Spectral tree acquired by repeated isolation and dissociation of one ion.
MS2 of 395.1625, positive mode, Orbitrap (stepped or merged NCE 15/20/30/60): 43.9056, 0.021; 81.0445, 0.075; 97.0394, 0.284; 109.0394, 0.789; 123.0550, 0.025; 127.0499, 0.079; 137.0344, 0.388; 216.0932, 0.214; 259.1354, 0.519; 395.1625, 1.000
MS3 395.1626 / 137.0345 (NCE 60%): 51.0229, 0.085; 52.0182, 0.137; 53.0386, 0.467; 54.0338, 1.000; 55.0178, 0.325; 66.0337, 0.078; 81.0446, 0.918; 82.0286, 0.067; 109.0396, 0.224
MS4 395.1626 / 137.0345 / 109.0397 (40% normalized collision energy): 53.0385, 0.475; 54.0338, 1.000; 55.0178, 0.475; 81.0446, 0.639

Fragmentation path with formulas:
C20H20FN6O2+, minus C14H15FN4 gives C6H5N2O2+, minus CO gives C5H5N2O+
Adduct: [M+H]+
Formula: C20H19FN6O2
Smiles: O=C(Cn1ncccc1=O)N1CCN(c2ncnc(-c3ccccc3)c2F)CC1
